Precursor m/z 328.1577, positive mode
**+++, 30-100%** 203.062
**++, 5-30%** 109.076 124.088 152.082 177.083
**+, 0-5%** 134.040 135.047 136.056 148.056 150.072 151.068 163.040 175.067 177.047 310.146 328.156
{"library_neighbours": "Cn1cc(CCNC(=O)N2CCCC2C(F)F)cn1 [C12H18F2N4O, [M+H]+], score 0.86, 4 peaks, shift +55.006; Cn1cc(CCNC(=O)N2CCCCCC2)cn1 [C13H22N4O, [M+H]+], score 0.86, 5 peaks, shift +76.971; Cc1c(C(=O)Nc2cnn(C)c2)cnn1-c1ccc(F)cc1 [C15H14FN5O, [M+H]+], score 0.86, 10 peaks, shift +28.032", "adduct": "[M+H]+", "candidate_formulas": "C17H18FN5O (+2.7 ppm), C16H23ClFN3O (-2.9 ppm), C9H19F6N5O (+3.2 ppm), C20H17N5 (+6.2 ppm); 35 CHNOPSFCl formulas within 10 ppm", "formula": "C17H18FN5O", "smiles": "n1(C)nc(C)c(NC(=O)c2cnn(-c3ccc(F)cc3)c2C)c1C", "instrument": "Bruker timsTOF Pro 2", "collision_energy": "40 eV", "ccs": "187.6"}
